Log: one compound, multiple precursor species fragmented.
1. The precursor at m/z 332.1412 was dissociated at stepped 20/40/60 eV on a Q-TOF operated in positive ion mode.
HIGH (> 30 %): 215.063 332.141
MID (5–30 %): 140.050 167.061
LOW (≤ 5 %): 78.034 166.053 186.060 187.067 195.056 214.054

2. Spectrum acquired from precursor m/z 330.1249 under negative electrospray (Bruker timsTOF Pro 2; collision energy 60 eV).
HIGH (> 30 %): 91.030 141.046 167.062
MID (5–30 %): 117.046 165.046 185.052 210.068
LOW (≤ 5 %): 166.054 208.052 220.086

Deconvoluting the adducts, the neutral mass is 331.1339 from 332.1412 as [M+H]+, 331.1322 from 330.1249 as [M-H]-.
formula: C17H18FN3O3
fragments: from the [M-H]- precursor, 185.052 C11H6FN2-; 167.062 C11H7N2-; 141.046 C9H5N2-; 117.046 C7H5N2-; 91.030 C5H3N2-
name: N-[(1,4-dioxan-2-yl)methyl]-2-[(2-fluorophenyl)amino]pyridine-3-carboxamide
smiles: O=C(NCC1COCCO1)c1cccnc1Nc1ccccc1F
